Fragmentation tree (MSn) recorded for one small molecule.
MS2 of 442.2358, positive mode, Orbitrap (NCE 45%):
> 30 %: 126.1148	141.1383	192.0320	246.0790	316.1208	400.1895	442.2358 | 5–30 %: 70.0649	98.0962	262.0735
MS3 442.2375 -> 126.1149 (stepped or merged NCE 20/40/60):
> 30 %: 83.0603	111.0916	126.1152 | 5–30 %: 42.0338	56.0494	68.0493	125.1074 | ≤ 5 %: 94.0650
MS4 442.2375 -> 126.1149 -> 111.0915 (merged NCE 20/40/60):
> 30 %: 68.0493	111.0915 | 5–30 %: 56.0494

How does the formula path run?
C24H33ClN5O+ -(C17H19ClN3O)-> C7H14N2+ -(CH3)-> C6H11N2+
Question: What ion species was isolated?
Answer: [M+H]+
Question: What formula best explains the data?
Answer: C24H32ClN5O
Question: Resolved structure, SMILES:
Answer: CC(C)N1CCN(CC#CCOC2CCN(c3ncnc4ccc(Cl)cc34)CC2)CC1
